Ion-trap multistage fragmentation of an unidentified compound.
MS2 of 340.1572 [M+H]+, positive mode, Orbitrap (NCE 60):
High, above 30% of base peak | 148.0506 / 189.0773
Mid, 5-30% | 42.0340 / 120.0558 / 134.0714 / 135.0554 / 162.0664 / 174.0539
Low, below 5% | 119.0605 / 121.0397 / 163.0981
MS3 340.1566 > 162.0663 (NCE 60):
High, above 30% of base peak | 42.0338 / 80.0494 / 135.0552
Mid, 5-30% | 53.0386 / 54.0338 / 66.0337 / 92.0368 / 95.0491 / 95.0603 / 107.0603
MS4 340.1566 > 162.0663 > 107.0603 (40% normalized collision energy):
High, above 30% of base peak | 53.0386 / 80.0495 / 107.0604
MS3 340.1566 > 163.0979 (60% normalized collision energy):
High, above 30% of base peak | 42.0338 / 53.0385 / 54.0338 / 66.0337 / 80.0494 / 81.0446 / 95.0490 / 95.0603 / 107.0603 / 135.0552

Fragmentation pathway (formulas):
C18H19FN5O+ -(C10H8FNO)-> C8H11N4+
Molecular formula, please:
C18H18FN5O
Putative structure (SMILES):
Cn1cc(-c2nn(C)cc2C(=O)Nc2ccc(F)c(C3CC3)c2)cn1
